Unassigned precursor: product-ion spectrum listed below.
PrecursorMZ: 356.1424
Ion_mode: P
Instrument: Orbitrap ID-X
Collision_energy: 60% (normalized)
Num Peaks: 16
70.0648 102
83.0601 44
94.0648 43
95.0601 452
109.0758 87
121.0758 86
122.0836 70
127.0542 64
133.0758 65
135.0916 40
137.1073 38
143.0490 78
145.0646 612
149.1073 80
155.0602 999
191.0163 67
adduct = [M+H]+
formula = C19H21N3O2S
smiles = C1C(c2cnn(C)c2)CCCN1S(=O)(=O)c1cccc2ccccc12
